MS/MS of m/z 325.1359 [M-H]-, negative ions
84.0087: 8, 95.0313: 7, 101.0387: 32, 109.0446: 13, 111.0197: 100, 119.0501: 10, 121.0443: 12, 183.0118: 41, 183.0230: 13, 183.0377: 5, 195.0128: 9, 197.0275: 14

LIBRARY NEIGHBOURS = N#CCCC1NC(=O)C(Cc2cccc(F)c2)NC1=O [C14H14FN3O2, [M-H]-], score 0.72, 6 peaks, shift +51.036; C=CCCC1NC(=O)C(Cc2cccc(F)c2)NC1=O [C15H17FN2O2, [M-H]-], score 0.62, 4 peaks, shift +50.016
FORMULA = C19H19FN2O2
GROUPS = lactam; benzene ring; piperazine; aryl fluoride
SMILES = O=C1NC(Cc2cccc(F)c2)C(=O)NC1CCc1ccccc1
INSTRUMENT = Bruker timsTOF Pro 2
COLLISION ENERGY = 60 eV
CCS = 179.2
